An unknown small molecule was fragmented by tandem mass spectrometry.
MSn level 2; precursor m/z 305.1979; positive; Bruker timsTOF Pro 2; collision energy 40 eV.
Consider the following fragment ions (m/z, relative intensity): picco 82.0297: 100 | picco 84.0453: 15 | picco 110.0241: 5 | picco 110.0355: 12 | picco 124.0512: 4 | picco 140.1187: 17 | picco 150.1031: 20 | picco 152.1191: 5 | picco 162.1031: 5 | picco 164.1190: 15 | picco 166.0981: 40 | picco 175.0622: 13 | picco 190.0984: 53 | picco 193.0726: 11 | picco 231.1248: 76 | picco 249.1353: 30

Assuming [M+H]+, subtracting the adduct gives 305.1979 - 1.0073 = 304.1906 Da for the neutral.
At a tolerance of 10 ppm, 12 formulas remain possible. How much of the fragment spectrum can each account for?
C16H24N4O2 +2.3 ppm, 100%
C14H29N2O3P -3.1 ppm, 99%
C9H21FN10O +7.4 ppm, 96%
Equal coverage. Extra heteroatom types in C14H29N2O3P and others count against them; C16H24N4O2 stands (+2.3 ppm, RDBE 7).
Assigned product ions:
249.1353 C12H17N4O2+, loss of butene (C4H8)
231.1248 C12H15N4O+, loss of C4H10O
193.0726 C8H9N4O2+, loss of C8H16
175.0622 C8H7N4O+, loss of C8H18O
166.0981 C8H12N3O+, loss of C8H13NO
150.1031 C8H12N3+, loss of C8H13NO2
140.1187 C7H14N3+, loss of C9H11NO2
84.0453 C4H6NO+, loss of C12H19N3O
82.0297 C4H4NO+, loss of C12H21N3O
All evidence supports C16H24N4O2 with the connectivity Cc1cc(C(=O)Nc2cc(C(C)(C)C)nn2C(C)(C)C)on1.
